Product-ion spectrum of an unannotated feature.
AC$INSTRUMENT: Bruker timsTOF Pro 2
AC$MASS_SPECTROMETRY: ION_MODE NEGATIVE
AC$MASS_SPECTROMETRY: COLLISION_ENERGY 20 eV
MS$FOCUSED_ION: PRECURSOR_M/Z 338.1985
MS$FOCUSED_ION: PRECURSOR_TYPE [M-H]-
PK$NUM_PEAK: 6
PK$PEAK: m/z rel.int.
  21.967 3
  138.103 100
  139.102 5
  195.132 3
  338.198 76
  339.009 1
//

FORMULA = C19H25N5O
NAME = N-[1-(butan-2-yl)-1H-pyrazol-5-yl]-2-{[(4-cyanophenyl)methyl](methyl)amino}propanamide
SMILES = CCC(C)n1nccc1NC(=O)C(C)N(C)Cc1ccc(C#N)cc1
